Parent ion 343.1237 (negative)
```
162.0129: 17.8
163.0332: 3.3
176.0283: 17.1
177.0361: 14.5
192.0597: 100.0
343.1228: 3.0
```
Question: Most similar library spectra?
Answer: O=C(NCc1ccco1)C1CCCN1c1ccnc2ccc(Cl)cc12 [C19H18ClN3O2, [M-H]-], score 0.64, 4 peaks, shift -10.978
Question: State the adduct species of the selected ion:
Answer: [M-H]-
Question: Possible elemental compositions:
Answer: C17H17F5N2 (-0.6 ppm), C17H20N4O2S (+0.8 ppm), C24H21Cl (-6.4 ppm), C9H21FN6O5S (+9.2 ppm); 72 CHNOPSFCl formulas within 10 ppm
Question: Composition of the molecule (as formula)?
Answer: C17H20N4O2S
Question: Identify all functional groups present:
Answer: methoxy, pyridine, thiophene, pyrimidine
Question: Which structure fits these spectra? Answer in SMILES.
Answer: CCc1cc2c(N(C)Cc3c[nH]c(C)c(OC)c3=O)ncnc2s1
Question: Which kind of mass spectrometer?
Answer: Bruker timsTOF Pro 2
Question: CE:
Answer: 20/40/60 eV combined
Question: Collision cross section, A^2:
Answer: 181.2
